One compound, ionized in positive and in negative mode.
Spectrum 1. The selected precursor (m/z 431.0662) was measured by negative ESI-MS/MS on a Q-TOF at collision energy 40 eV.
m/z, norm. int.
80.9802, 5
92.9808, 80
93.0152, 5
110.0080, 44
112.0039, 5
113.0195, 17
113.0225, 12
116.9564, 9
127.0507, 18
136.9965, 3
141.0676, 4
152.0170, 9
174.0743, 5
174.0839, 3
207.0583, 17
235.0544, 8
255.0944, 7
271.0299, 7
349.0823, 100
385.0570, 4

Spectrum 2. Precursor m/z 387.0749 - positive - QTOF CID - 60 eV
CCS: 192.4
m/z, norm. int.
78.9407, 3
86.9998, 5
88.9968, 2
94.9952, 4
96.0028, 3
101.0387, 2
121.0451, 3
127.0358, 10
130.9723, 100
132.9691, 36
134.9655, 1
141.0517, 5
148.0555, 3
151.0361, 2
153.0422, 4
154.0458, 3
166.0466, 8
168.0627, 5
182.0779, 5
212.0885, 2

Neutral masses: 386.0680 from 431.0662 as [M+HCOO]-, 386.0676 from 387.0749 as [M+H]+.
1. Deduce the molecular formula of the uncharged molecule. C17H17ClF2N2O2S
2. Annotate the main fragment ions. from the [M+H]+ precursor, 182.0779 C10H10F2N+; 168.0627 C9H8F2N+; 166.0466 C9H6F2N+; 141.0517 C8H7F2+; 127.0358 C7H5F2+
3. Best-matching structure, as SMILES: O=C(CN1CCOC(c2ccc(F)cc2F)C1)NCc1ccc(Cl)s1
